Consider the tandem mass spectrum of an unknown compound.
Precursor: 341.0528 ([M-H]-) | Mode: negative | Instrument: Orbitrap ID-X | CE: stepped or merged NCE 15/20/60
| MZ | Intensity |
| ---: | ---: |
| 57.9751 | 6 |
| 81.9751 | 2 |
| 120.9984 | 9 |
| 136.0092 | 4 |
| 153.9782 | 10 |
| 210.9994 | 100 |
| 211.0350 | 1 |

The [M-H]- assignment implies a neutral mass of 341.0528 + 1.0073 = 342.0601 Da.
Within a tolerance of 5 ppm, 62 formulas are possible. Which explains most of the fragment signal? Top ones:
C15H16ClFN2O2S -1.3 ppm, 93%
C16H14N4OS2 -2.4 ppm, 99%
C10H13F3N4O4S -2.6 ppm, 100%
C12H11FN4O7 -3.2 ppm, 84%
Rather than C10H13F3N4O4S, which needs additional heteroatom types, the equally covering C16H14N4OS2 is selected (-2.4 ppm, RDBE 12).
Fragment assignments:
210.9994 C8H7N2OS2-, loss of C8H6N2
136.0092 C6H4N2S-, loss of C10H9N2OS
Formula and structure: C16H14N4OS2; Cc1cc2c(=O)n(C)c(SCc3nc4ccccc4[nH]3)nc2s1
